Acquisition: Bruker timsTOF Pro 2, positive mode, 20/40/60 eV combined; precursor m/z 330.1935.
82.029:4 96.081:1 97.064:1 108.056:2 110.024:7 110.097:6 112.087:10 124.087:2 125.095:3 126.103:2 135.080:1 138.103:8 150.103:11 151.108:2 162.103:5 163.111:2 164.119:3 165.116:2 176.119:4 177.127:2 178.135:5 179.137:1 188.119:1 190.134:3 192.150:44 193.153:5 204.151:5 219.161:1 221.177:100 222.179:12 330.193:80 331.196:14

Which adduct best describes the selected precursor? [M+H]+
Determine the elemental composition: C17H23N5O2
What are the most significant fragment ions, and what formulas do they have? 221.177 C12H21N4+; 192.150 C11H18N3+; 150.103 C8H12N3+
Which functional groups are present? amide, pyrrolidine
Molecular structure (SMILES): CC(C)c1n[nH]c(C2CN(C(=O)Cc3ccon3)CC2C2CC2)n1
